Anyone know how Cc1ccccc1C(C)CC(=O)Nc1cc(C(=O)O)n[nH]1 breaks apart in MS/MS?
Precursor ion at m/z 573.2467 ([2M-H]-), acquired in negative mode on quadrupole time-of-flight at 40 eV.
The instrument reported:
DOMINANT [30-100%]: m/z 286.121,242.130,176.108
INTERMEDIATE [5-30%]: m/z 201.104,82.042,65.016
CCS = 247.2
